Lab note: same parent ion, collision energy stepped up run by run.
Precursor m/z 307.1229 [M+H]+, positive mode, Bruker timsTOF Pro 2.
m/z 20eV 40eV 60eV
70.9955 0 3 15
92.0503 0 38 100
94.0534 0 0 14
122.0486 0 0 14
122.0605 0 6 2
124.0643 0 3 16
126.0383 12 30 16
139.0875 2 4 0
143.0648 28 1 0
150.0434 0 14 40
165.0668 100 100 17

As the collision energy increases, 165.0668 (C8H9N2O2+) gives way to 92.0503 (C6H6N+) as the dominant ion.
Note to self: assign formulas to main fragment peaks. 165.0668 C8H9N2O2+, 150.0434 C7H6N2O2+, 143.0648 C6H11N2S+, 126.0383 C6H8NS+, 124.0643 C6H8N2O+, 122.0486 C6H6N2O+, 94.0534 C5H6N2+, 92.0503 C6H6N+
Which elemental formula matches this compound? C14H18N4O2S
In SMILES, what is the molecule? c1cc(C)nc(NC(=O)NCc2csc(CC)n2)c1OC
